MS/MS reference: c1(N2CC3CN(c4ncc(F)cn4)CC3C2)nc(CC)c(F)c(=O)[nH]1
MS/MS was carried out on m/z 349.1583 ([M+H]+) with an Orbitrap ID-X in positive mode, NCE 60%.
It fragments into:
- large [30-100%]: 126.046 [C5H5FN3+],140.062 [C6H7FN3+],170.072 [C7H9FN3O+],184.088 [C8H11FN3O+]
- medium [5-30%]: 44.049 [C2H6N+],67.054 [C5H7+],79.054 [C6H7+],99.035 [C4H4FN2+],114.046 [C4H5FN3+],128.050,141.046 [C6H6FN2O+],143.061 [C6H8FN2O+],158.072 [C6H9FN3O+],164.062 [C8H7FN3+],176.062 [C9H7FN3+],178.077 [C9H9FN3+],192.093 [C10H11FN3+],222.104 [C11H13FN3O+],236.119 [C12H15FN3O+]
- small [0-5%]: 349.158 [C16H19F2N6O+]
